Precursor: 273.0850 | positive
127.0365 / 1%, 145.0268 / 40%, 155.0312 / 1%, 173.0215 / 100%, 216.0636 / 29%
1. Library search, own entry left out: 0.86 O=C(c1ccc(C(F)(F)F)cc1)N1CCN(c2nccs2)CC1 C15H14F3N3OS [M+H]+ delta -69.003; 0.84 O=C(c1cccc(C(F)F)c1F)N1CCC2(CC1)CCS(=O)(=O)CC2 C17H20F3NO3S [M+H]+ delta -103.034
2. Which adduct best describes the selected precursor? [M+H]+
3. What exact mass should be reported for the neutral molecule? 272.0773
4. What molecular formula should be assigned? C12H11F3N2O2
5. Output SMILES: O=C1CN(C(=O)c2cccc(C(F)(F)F)c2)CCN1
6. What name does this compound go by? 4-[3-(trifluoromethyl)benzoyl]piperazin-2-one
7. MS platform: Bruker timsTOF Pro 2
8. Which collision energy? 40 eV
9. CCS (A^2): 160.1
